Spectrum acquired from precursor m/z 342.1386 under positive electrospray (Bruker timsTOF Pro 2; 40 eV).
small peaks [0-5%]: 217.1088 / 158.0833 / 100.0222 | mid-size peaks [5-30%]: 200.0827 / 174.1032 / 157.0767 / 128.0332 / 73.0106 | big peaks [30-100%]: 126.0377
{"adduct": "[M+H]+", "formula": "C17H19N5OS", "smiles": "Cc1cnc(C(C)NC(=O)NCc2cccc(-n3ccnc3)c2)s1"}
